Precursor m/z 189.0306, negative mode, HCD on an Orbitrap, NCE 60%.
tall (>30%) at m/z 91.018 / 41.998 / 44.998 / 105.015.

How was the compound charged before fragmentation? [M-H]-
Mass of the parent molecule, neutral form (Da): 190.0378
Which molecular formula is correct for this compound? C9H6N2O3
Candidate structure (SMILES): O=C(O)c1ccc(-c2ncno2)cc1
